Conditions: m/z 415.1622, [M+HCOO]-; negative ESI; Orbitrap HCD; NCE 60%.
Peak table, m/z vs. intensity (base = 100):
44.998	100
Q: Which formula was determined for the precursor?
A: C20H23N4O6-
Q: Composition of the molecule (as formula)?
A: C19H22N4O4
Q: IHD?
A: 11
Q: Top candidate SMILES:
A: COc1ccc2c(=O)n(CC(=O)N3CCN(C(=O)C4CC4)CC3)cnc2c1
